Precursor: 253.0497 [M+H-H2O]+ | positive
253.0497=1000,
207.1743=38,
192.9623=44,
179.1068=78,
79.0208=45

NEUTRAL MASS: 270.0528
FORMULA: C15H10O5
INSTRUMENT: Orbitrap ID-X
COLLISION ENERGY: 20% (normalized)
